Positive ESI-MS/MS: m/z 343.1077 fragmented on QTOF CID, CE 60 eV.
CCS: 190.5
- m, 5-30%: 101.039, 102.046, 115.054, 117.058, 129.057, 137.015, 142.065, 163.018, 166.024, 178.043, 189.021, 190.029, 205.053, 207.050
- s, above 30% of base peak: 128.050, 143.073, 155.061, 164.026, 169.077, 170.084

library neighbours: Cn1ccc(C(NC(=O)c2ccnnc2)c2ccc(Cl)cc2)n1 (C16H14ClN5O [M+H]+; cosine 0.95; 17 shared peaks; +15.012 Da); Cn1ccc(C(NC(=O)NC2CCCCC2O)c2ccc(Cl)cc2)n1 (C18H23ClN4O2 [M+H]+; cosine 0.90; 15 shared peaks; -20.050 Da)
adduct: [M+H]+
neutral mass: 342.0996
formula: C16H15ClN6O
precursor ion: C16H16ClN6O+
groups: amide; benzene ring; pyrazole; aryl chloride
smiles: c1cnc(C(=O)NC(c2ccc(Cl)cc2)c2ccn(C)n2)c(N)n1
name: 3-amino-N-[(4-chlorophenyl)(1-methyl-1H-pyrazol-3-yl)methyl]pyrazine-2-carboxamide
